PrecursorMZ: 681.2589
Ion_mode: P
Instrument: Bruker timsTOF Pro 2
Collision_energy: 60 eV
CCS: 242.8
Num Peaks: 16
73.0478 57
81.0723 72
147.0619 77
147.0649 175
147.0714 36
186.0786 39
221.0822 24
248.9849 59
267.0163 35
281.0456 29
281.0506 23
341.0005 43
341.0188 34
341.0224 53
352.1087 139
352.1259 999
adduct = [2M+Na]+
formula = C15H18F3N3O2
smiles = c1(C(=O)NC)cc(C)ccc1NC1CCN(CC(F)(F)F)C1=O
